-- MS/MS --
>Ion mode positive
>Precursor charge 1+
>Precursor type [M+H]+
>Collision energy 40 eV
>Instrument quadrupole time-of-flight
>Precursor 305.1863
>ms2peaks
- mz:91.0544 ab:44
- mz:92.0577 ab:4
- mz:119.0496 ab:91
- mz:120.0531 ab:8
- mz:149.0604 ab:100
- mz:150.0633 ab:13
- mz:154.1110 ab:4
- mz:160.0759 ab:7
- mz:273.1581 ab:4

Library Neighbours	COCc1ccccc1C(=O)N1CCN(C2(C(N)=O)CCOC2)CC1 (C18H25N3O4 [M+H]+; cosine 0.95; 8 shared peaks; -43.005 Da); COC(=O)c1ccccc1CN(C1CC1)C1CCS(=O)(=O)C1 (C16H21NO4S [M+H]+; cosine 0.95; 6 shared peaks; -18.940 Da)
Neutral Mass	304.1787
Formula	C17H24N2O3
Smiles	COCc1ccccc1C(=O)N1CCN(C2CCOC2)CC1
